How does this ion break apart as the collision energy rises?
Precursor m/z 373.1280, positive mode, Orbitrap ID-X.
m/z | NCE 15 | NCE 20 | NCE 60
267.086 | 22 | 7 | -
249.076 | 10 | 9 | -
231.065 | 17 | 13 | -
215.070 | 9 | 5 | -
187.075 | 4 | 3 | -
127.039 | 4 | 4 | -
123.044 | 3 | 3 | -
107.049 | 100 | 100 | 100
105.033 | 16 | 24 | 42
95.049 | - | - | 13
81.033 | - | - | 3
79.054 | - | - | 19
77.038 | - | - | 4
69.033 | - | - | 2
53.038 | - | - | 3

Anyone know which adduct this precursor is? [M+H-H2O]+
Major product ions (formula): 267.086 C13H15O6+; 249.076 C13H13O5+; 231.065 C13H11O4+; 107.049 C7H7O+; 105.033 C7H5O+; 95.049 C6H7O+; 79.054 C6H7+
Best-fit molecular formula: C20H22O8
State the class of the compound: Organooxygen compounds / Carbohydrates and carbohydrate conjugates
Identify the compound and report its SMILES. O=C(OCC1OC(Oc2ccccc2CO)C(O)C(O)C1O)c1ccccc1
Substance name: Populin
Natural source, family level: Salicaceae
